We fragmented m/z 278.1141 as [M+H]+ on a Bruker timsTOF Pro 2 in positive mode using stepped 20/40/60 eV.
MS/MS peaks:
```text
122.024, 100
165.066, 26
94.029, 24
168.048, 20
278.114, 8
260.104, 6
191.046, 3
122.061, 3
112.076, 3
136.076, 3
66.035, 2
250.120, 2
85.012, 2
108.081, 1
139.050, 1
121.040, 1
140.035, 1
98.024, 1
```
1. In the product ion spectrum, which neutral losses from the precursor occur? H2O (water) to 260.104
2. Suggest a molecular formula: C13H15N3O4
3. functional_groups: amide; imide; pyridine
4. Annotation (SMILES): CC(C)N1C(=O)CC(NC(=O)c2cccnc2O)C1=O
5. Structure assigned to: N-[2,5-dioxo-1-(propan-2-yl)pyrrolidin-3-yl]-2-hydroxypyridine-3-carboxamide
